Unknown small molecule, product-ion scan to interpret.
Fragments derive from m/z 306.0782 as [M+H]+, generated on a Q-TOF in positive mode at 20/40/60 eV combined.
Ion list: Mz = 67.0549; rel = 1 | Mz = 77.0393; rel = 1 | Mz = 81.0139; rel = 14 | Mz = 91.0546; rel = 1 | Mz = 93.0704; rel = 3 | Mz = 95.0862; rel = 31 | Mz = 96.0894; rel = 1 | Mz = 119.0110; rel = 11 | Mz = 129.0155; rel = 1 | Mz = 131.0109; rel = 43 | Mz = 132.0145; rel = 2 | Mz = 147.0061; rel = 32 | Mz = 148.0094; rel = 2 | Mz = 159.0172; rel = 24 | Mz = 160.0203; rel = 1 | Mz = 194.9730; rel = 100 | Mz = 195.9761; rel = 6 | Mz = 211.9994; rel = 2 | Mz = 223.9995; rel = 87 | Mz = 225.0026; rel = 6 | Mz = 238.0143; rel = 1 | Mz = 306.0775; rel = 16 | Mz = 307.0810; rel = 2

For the [M+H]+ case the neutral comes to 306.0782 - 1.0073 = 305.0709 Da.
54 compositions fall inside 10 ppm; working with C13H14F3NO2S (+3.9 ppm; RDBE 6).
So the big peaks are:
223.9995 C7H5F3NO2S+, loss of C6H10
194.9730 C6H2F3O2S+, loss of C7H13N
131.0109 C6H2F3+, loss of C7H13NO2S
95.0862 C7H11+, loss of C6H4F3NO2S
93.0704 C7H9+, loss of C6H6F3NO2S
Substructures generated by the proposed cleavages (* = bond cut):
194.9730 *S(=O)(=O)c1ccc(F)c(F)c1F
131.0109 *c1ccc(F)c(F)c1F
95.0862 *CC1(C*)CCCC1
93.0704 *CC1(C*)CCCC1
Formula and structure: C13H14F3NO2S; O=S(=O)(c1ccc(F)c(F)c1F)N1CC2(CCCC2)C1
